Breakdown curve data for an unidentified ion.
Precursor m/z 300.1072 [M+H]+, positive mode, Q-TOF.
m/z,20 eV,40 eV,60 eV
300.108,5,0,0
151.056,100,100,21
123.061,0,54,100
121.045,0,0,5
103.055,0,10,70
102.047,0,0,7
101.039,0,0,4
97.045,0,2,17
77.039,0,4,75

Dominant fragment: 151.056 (C9H8FO+) at low energy, 123.061 (C8H8F+) at high energy.
- Which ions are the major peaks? 151.056 C9H8FO+; 123.061 C8H8F+; 103.055 C8H7+; 77.039 C6H5+
- Deduce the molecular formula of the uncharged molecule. C14H18FNO3S
- Best-matching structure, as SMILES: Cc1cc(C(=O)NCC2(S(C)(=O)=O)CC2)cc(C)c1F
